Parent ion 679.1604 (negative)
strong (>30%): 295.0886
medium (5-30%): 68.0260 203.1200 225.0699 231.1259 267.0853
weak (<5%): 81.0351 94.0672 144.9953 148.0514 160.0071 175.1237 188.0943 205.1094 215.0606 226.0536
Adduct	[2M-H]-
Formula	C13H16N4O5S
Smiles	C1CCN(S(=O)(=O)c2cc(C)c(C(=O)O)o2)CC1n1ccnn1
Instrument	Bruker timsTOF Pro 2
Collision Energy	60 eV
Ccs	243.0
